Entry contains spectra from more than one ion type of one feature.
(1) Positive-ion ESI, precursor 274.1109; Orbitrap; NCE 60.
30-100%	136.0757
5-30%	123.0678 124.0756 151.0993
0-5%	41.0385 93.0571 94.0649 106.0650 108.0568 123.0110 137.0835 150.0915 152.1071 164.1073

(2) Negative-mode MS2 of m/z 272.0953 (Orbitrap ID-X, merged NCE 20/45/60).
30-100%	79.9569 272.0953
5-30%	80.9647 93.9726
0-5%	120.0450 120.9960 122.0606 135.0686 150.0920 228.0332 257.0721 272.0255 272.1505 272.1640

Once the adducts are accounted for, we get 273.1036 from 274.1109 as [M+H]+, 273.1026 from 272.0953 as [M-H]-.
What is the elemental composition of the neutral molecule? C12H19NO4S. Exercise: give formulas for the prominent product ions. from the [M-H]- precursor, 150.0920 C9H12NO-, 93.9726 CH2O3S-, 80.9647 HO3S-, 79.9569 O3S-. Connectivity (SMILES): c1(OC)cccc(N(CC)CCCS(=O)(=O)O)c1.
